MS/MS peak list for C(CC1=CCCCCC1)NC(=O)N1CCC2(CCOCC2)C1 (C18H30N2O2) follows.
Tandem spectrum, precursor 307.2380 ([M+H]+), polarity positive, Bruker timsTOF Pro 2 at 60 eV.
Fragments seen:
77.039 [370] / 79.054 [706] / 81.071 [850] / 91.055 [427] / 93.070 [168] / 94.065 [111] / 95.086 [375] / 97.065 [81] / 105.070 [244] / 107.086 [88] / 109.066 [153] / 110.061 [66] / 110.097 [244] / 112.077 [95] / 121.065 [120] / 122.097 [107] / 124.076 [82] / 138.091 [999] / 150.093 [145] / 168.103 [130].
